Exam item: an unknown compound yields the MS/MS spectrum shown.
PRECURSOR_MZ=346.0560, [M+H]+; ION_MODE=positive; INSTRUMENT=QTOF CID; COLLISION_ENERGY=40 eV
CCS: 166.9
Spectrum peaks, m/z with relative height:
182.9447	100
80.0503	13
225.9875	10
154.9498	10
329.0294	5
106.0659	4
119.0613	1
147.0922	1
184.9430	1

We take [M+H]+, so the intact neutral weighs 346.0560 - 1.0073 = 345.0487 Da.
Allowing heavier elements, C16H16BrN3O fits at +3.0 ppm (RDBE 10).
So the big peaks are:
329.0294 C16H14BrN2O+, loss of ammonia (H3N)
225.9875 C9H9BrNO+, loss of C7H8N2
182.9447 C7H4BrO+, loss of C9H13N3
154.9498 C6H4Br+, loss of C10H13N3O
106.0659 C7H8N+, loss of C9H9BrN2O
80.0503 C5H6N+, loss of C11H11BrN2O
Conclusion: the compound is c1(Br)ccccc1C(=O)N1CCNC(c2cccnc2)C1, formula C16H16BrN3O.
